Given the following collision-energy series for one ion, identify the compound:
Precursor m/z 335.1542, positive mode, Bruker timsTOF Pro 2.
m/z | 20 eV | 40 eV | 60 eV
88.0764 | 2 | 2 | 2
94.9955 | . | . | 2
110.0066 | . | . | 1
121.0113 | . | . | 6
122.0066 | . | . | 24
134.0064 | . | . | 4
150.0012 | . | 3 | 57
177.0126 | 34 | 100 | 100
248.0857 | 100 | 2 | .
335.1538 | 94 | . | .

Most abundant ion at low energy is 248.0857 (C12H14N3OS+); at high energy it is 177.0126 (C8H5N2OS+).
Ion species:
[M+H]+
Suggest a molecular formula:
C16H22N4O2S
Enter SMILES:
CC(C)(CNC(=O)c1c[nH]nc1-c1ccsc1)N1CCOCC1
Which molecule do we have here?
N-[2-methyl-2-(morpholin-4-yl)propyl]-3-(thiophen-3-yl)-1H-pyrazole-4-carboxamide
